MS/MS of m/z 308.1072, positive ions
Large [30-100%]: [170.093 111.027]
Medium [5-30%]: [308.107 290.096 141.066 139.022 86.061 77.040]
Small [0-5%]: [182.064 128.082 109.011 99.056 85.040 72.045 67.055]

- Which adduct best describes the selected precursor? [M+H]+
- Suggest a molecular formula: C14H17N3O3S
- Assigned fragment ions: 170.093 C7H12N3O2+, 139.022 C7H7OS+, 111.027 C6H7S+
- Please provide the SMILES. Cc1nnc(C2CN(C(=O)C(C)c3cccs3)CCO2)o1
- Instrument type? Bruker timsTOF Pro 2
- CE: 20/40/60 eV combined
- Collision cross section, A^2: 162.4
